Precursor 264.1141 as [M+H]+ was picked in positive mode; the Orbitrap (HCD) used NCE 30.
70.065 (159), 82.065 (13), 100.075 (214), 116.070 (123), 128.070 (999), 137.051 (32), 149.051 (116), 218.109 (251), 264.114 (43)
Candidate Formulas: C13H14FN3O2 (-0.7 ppm), C10H18ClF4N (+1.6 ppm), C8H15ClFN7 (+2.6 ppm), C15H18ClNO (-3.3 ppm); 9 CHNOPSFCl formulas within 5 ppm
Formula: C13H14FN3O2
Fragments: 218.109 C12H13FN3+; 128.070 C6H10NO2+; 116.070 C5H10NO2+; 100.075 C5H10NO+; 70.065 C4H8N+
Groups: carboxylic acid; tertiary amine; benzene ring; pyrrolidine; imidazole; aryl fluoride
Smiles: C1(C(=O)O)CCCN1Cc1nc2c(F)cccc2[nH]1
